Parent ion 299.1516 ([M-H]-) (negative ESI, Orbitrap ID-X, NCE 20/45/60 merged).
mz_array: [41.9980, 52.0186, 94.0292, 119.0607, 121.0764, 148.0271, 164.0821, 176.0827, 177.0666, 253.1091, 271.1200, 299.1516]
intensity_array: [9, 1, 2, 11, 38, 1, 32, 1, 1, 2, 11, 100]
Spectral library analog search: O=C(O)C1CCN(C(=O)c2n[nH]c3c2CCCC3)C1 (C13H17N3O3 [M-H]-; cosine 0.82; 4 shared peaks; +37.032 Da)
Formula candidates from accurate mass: C8H22ClFN8O (-0.1 ppm), C16H20N4O2 (+0.8 ppm), C16H28OS2 (+2.4 ppm), C10H26Cl2N6 (-2.4 ppm); 12 CHNOPSFCl formulas within 5 ppm
Elemental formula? C16H20N4O2
Formula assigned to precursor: C16H19N4O2-
functional_groups: amide, pyridine, pyrazole
Exam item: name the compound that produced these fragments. N-[(2-ETHOXYPYRIDIN-3-YL)METHYL]-4,5,6,7-TETRAHYDRO-1H-INDAZOLE-3-CARBOXAMIDE
Proposed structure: CCOc1ncccc1CNC(=O)c1n[nH]c2c1CCCC2
